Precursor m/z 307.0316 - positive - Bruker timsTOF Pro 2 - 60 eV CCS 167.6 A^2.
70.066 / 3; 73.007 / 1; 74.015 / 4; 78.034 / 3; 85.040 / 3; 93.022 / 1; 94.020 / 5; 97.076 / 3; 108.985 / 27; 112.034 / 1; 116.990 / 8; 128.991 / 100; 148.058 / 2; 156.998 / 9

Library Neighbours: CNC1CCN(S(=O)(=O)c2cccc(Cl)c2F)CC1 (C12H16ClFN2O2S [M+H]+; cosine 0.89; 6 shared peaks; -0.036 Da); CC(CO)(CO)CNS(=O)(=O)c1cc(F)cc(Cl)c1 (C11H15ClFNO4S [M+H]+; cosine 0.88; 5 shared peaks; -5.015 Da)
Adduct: [M+H]+
Neutral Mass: 306.0241
Candidate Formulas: C11H12ClFN2O3S (+0.7 ppm), C11H6N4O7 (+2.2 ppm), C13H10ClF3O3 (-8.9 ppm); 83 CHNOPSFCl formulas within 10 ppm
Formula: C11H12ClFN2O3S
Groups: lactam, sulfonamide, benzene ring, aryl fluoride, aryl chloride
Smiles: O=C1CCC(NS(=O)(=O)c2cc(Cl)ccc2F)CN1
Name: 5-chloro-2-fluoro-N-(6-oxopiperidin-3-yl)benzene-1-sulfonamide
